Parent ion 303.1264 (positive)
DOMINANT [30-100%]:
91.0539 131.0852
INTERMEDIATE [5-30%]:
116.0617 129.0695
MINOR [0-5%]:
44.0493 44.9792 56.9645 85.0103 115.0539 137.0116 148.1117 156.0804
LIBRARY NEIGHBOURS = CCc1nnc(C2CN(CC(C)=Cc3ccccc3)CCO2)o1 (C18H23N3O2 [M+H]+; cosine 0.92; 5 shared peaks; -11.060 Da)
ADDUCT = [M+H]+
NEUTRAL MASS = 302.1201
CANDIDATE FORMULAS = C7H17ClF2N8O (+3.1 ppm), C15H18N4OS (-3.3 ppm), C9H23ClN4O3S (+3.9 ppm), C7H20ClFN8S (-4.3 ppm); 21 CHNOPSFCl formulas within 5 ppm
FORMULA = C15H18N4OS
PRECURSOR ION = C15H19N4OS+
FRAGMENTS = 156.0804 C11H10N+, 131.0852 C10H11+, 129.0695 C10H9+, 116.0617 C9H8+, 91.0539 C7H7+, 44.0493 C2H6N+
SMILES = CC(NC(=O)N1Cc2ccccc2CC1C)c1csnn1
NAME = 3-methyl-N-[1-(1,2,3-thiadiazol-4-yl)ethyl]-1,2,3,4-tetrahydroisoquinoline-2-carboxamide
INSTRUMENT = Orbitrap ID-X
COLLISION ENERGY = NCE 60
